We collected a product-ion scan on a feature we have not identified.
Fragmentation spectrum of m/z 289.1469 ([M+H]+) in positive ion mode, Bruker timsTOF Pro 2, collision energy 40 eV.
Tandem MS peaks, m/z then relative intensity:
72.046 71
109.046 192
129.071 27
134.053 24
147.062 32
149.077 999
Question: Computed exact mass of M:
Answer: 288.1386
Question: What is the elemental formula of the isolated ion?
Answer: C15H18FN4O+
Question: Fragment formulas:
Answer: 149.077 C10H10F+; 109.046 C7H6F+; 72.046 C3H6NO+
Question: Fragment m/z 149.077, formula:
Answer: C10H10F+
Question: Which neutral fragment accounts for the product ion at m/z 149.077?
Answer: C5H8N4O
Question: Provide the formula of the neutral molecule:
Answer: C15H17FN4O
Question: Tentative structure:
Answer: O=C(CCn1cncn1)NC1CCCc2c(F)cccc21
